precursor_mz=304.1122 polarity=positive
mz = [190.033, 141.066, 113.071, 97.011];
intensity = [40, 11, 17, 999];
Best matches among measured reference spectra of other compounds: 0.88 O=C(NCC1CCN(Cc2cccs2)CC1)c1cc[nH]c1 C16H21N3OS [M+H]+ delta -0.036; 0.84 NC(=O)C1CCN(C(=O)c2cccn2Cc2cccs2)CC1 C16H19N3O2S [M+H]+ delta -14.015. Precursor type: [M+H]+. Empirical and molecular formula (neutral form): C15H17N3O2S. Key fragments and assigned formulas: 190.033 C10H8NOS+, 97.011 C5H5S+. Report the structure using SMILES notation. O=C(NC1CCCNC1=O)c1cccn1Cc1cccs1. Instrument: Bruker timsTOF Pro 2. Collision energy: 40 eV. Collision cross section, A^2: 167.2.
